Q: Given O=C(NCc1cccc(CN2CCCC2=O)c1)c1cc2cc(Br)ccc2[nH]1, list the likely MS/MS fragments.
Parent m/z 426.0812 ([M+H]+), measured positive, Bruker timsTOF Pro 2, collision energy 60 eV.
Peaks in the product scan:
strong (>30%): 105.0711 [C8H9+]
medium (5-30%): 77.0403 [C6H5+] 79.0553 [C6H7+] 103.0546 [C8H7+] 146.0603 [C9H8NO+] 166.9500 193.9600 [C8H5BrN+] 204.0815 217.0889 218.0981 221.9561 [C9H5BrNO+]
weak (<5%): 91.0550 [C7H7+] 117.0568 [C8H7N+] 120.0824 [C8H10N+] 143.0375 [C9H5NO+]
Ion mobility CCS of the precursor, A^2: 192.9
